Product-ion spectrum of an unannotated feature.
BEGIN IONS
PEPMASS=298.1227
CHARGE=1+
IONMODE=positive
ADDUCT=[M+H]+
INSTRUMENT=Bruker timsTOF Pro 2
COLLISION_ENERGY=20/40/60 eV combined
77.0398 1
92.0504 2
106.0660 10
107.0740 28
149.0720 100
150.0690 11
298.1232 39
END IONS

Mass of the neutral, [M+H]+ basis: 298.1227 - 1.0073 = 297.1154 Da
A 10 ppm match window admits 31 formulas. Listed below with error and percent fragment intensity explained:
C8H14F3N7O2 -2.3 ppm, 100%
C13H19N3O3S +2.4 ppm, 100%
C11H16FN7S -6.0 ppm, 100%
Product-ion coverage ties C13H19N3O3S with C8H14F3N7O2; formula assigned as C13H19N3O3S (+2.4 ppm, RDBE 6).
Interpretation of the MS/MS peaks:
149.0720 C8H9N2O+, loss of C5H11NO2S
107.0740 C7H9N+, loss of C6H11N2O3S
106.0660 C7H8N+, loss of C6H12N2O3S
Candidate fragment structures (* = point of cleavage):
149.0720 *C(=O)NCc1ccc(C)nc1
107.0740 *Cc1ccc(C)nc1
106.0660 *Cc1ccc(C)nc1
Spectrum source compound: Cc1ccc(CNC(=O)N(C)C2CCS(=O)(=O)C2)cn1, C13H19N3O3S.
